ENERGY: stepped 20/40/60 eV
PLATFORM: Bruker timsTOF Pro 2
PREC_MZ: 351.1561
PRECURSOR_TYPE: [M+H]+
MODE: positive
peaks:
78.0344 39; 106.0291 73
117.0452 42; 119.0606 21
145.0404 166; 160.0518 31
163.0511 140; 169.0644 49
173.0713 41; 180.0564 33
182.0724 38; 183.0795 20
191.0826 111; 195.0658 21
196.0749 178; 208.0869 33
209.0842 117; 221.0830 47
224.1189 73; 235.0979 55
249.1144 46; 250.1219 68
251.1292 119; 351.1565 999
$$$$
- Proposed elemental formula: C18H18N6O2
- Write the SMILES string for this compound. Cc1noc(-c2cccnc2NC2CCN(C(=O)c3ccncc3)C2)n1
